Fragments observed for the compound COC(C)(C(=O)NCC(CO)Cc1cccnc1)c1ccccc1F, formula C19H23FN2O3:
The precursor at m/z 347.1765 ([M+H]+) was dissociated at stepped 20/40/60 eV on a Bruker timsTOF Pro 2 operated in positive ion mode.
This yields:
LARGE, over 30% at m/z 121.045; 315.151.
MEDIUM, 5 to 30% at m/z 101.039; 117.058; 287.156; 347.177.
SMALL, up to 5% at m/z 75.024; 92.050; 93.058; 94.066; 120.081; 129.045; 130.066; 132.081; 138.072; 149.041; 297.140.
CCS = 179.5
